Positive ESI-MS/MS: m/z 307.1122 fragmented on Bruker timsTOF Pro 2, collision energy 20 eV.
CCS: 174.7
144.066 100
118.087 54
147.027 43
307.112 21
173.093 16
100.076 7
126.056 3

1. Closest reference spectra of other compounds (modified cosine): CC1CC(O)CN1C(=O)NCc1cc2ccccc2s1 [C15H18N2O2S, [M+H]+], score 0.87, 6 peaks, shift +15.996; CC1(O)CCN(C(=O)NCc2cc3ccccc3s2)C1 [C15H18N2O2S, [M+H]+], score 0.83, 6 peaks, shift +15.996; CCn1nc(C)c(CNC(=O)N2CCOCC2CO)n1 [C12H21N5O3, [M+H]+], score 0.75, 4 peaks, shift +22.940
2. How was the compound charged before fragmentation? [M+H]+
3. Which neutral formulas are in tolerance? C15H18N2O3S (+3.6 ppm), C12H22N2O3S2 (-7.4 ppm), C14H17F3O4 (-9.7 ppm); 55 CHNOPSFCl formulas within 10 ppm
4. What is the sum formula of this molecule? C15H18N2O3S
5. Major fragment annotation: 173.093 C7H13N2O3+; 147.027 C9H7S+; 144.066 C6H10NO3+; 118.087 C5H12NO2+; 100.076 C5H10NO+
6. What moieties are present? alcohol, urea, benzene ring, pyrrolidine, thiophene
7. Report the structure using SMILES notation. O=C(NCc1cc2ccccc2s1)N1CC(O)CC1CO
